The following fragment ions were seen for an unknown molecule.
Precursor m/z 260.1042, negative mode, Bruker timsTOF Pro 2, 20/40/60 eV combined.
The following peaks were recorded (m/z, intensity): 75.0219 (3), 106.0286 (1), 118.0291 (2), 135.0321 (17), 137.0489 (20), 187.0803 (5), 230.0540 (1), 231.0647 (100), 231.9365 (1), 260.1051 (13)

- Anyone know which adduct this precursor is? [M-H]-
- Which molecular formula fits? C13H15N3O3
- Elucidated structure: C(O)c1cc(NC(=O)c2cc[nH]n2)ccc1OCC
